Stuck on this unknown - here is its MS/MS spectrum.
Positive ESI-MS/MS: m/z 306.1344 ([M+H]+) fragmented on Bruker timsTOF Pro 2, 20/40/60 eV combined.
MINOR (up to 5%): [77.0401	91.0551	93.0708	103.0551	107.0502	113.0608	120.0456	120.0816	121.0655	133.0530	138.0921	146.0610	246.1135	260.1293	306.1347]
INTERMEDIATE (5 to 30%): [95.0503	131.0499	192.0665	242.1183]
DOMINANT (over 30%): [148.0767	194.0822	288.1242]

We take [M+H]+, so the intact neutral weighs 306.1344 - 1.0073 = 305.1271 Da.
There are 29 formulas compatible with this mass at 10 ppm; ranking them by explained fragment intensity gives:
C16H19NO5 +2.6 ppm, 96%
C9H16FN7O4 +7.7 ppm, 96%
C14H21F2NO2S +3.3 ppm, 92%
C10H20N5O4P +6.0 ppm, 91%
Coverage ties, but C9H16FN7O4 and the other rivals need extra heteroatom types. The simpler C16H19NO5 is right (+2.6 ppm; RDBE 8).
Observed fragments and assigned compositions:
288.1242 C16H18NO4+, loss of water (H2O)
242.1183 C15H16NO2+, loss of CH4O3
194.0822 C10H12NO3+, loss of C6H8O2
192.0665 C10H10NO3+, loss of C6H10O2
148.0767 C9H10NO+, loss of C7H10O4
131.0499 C9H7O+, loss of C7H13NO4
95.0503 C6H7O+, loss of C10H13NO4
Putative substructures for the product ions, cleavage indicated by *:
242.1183 *C1c2ccccc2OCCN1C(=O)CC1(*)CCC1
194.0822 *N1CCOc2ccccc2C1C(=O)O
192.0665 *N1CCOc2ccccc2C1C(=O)O
148.0767 *C1c2ccccc2OCCN1*
This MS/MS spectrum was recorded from O=C(O)C1c2ccccc2OCCN1C(=O)CC1(O)CCC1, which has the formula C16H19NO5.
